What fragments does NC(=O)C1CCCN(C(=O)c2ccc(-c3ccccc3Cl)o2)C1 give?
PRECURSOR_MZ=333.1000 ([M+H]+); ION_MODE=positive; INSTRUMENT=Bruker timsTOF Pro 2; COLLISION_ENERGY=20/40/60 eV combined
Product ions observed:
149.0163 (1.00)[C9H6Cl+] 205.0061 (0.99)[C11H6ClO2+] 316.0741 (0.59)[C17H15ClNO3+] 333.1003 (0.23)[C17H18ClN2O3+] 155.0825 (0.15)[C7H11N2O2+] 288.0789 (0.08)[C16H15ClNO2+] 127.0876 (0.07)[C6H11N2O+] 94.0657 (0.05)[C6H8N+].
Ion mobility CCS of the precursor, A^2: 175.8
